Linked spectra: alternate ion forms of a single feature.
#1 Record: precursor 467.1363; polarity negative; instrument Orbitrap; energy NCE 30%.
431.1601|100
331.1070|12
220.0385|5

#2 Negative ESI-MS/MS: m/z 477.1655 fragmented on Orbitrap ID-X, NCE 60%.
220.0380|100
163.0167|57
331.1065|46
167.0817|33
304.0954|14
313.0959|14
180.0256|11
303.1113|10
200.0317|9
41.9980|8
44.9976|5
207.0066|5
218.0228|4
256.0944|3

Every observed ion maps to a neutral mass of 432.1669 from 467.1363 as [M+Cl]-, 432.1673 from 477.1655 as [M+HCOO]-.
- Which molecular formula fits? C20H24F4N2O4
- Annotate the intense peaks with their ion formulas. from the [M+HCOO]- precursor, 44.9976 CHO2-, 41.9980 CNO-
- Structure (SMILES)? CC(C)(C)OC(=O)N1CCC(C(=O)NCC(=O)c2ccc(F)c(C(F)(F)F)c2)CC1
